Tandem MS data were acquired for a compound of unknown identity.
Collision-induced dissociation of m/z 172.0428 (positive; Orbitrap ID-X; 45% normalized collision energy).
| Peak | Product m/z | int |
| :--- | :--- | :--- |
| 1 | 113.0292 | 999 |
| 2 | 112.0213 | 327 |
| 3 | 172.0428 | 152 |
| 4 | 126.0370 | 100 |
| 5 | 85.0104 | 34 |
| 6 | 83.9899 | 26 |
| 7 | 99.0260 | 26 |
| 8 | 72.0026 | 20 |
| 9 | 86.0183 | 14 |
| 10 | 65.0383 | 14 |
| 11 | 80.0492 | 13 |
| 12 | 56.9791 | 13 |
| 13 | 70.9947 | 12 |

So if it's [M+H]+, the molecule itself is 172.0428 - 1.0073 = 171.0355 Da.
Q: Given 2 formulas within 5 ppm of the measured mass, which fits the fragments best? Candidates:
C7H9NO2S +0.7 ppm, 100%
C5H3F2N5 -0.7 ppm, 1%
Since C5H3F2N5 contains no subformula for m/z 113.0292, and C7H9NO2S yields C5H7NS+, the latter is preferred.
Assigned: C7H9NO2S; ppm error +0.7; rings + double bonds 4.
Identify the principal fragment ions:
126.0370 C6H8NS+, loss of formic acid (or H2O + CO) (CH2O2)
113.0292 C5H7NS+, loss of C2H3O2
112.0213 C5H6NS+, loss of acetic acid (C2H4O2)
Compound: Cc1ncsc1CCC(=O)O; Formula: C7H9NO2S
